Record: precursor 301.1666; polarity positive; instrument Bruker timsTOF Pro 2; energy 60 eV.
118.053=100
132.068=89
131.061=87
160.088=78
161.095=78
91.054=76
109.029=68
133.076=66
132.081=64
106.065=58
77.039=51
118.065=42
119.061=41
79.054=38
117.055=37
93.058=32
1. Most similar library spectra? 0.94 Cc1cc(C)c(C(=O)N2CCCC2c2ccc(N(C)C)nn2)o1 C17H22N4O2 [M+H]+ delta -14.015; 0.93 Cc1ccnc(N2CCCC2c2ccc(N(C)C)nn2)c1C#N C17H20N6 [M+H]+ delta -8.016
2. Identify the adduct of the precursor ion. [M+H]+
3. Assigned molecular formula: C16H20N4O2
4. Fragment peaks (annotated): 132.068 C8H8N2+, 131.061 C8H7N2+, 118.053 C7H6N2+
5. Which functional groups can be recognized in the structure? amide, pyrrolidine, furan
6. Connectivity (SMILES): Cc1ccoc1C(=O)N1CCCC1c1ccc(N(C)C)nn1
7. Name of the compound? N,N-dimethyl-6-[1-(3-methylfuran-2-carbonyl)pyrrolidin-2-yl]pyridazin-3-amine
